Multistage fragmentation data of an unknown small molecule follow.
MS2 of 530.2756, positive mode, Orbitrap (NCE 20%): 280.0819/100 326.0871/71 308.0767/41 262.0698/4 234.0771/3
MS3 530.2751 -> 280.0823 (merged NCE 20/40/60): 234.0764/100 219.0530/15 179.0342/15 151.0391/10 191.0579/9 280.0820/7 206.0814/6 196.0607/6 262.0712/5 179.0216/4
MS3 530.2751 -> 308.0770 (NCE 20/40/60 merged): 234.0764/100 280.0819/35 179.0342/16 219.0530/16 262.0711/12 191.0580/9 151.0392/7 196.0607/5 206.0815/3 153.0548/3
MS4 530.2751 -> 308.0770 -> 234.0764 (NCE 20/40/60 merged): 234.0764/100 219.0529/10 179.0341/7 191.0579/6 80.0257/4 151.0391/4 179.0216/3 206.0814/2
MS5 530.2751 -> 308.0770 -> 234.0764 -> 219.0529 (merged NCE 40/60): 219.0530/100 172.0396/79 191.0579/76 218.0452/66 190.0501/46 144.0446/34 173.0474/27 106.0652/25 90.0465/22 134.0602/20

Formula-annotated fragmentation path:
C29H40NO8+ -(C16H26O2)-> C13H14NO6+
C29H40NO8+ -(C15H26O)-> C14H14NO7+ -(C2H2O3)-> C12H12NO4+ -(CH3)-> C11H9NO4+
adduct: [M+H]+
formula: C29H39NO8
smiles: COc1cc2c(c(O)c1OCC=C(C)CCC=C(C)CCC=C(C)C)CN(C(CCC(=O)O)C(=O)O)C2=O
